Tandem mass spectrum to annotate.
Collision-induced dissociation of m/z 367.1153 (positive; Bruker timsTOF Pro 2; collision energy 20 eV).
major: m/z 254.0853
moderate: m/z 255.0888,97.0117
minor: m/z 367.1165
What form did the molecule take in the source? [M+H]+
Calc. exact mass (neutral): 366.1072
Note: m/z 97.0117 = C5H5S+
What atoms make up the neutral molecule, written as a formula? C17H22N2O3S2
Best-matching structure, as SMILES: CCN(CC)S(=O)(=O)c1cc(C(=O)NCc2cccs2)ccc1C
State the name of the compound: 3-(diethylsulfamoyl)-4-methyl-N-[(thiophen-2-yl)methyl]benzamide
